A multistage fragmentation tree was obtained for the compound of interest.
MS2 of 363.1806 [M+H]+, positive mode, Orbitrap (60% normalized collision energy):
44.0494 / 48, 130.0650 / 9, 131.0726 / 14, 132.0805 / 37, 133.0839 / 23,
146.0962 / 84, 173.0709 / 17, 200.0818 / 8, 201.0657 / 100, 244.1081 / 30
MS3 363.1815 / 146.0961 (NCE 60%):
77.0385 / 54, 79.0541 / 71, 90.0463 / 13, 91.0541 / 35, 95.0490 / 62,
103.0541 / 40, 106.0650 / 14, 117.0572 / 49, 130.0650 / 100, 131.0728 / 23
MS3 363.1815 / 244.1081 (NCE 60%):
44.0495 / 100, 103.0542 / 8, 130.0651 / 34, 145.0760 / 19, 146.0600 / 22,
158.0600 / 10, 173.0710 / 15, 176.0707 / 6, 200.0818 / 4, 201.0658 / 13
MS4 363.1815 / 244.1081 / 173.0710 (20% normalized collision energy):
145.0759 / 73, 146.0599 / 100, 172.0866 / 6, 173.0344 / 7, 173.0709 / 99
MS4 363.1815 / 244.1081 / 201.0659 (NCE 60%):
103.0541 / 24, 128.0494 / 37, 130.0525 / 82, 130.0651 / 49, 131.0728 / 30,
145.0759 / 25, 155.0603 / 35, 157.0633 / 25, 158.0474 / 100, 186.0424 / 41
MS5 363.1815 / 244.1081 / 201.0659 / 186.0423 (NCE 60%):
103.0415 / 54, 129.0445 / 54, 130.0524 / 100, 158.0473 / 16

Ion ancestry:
C21H23N4O2+, minus C11H11N3O2 gives C10H12N+
C21H23N4O2+, minus C8H9N gives C13H14N3O2+, minus C3H5NO gives C10H9N2O+
C21H23N4O2+, minus C8H9N gives C13H14N3O2+, minus C2H5N gives C11H9N2O2+, minus CH3 gives C10H6N2O2+
Formula: C21H22N4O2
Smiles: Cn1c(=O)ccc2ccc(NC(=O)NCCN3CCc4ccccc43)cc21
